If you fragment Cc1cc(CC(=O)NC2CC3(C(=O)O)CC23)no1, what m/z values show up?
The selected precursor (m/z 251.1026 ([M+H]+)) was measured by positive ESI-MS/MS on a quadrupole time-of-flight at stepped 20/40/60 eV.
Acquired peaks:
140.035/0.432(C6H6NO3+) 191.082/0.188(C10H11N2O2+) 223.109/1.000(C11H15N2O3+)
CCS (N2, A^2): 153.1
